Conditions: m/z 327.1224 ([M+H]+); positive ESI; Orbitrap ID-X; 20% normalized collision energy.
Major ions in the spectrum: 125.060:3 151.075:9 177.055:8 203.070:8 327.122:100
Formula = C19H18O5
Smiles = c1cc(OC)cc(OCCOc2ccc3c(C)cc(=O)oc3c2)c1
Name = 7-[2-(3-methoxyphenoxy)ethoxy]-4-methyl-2H-chromen-2-one
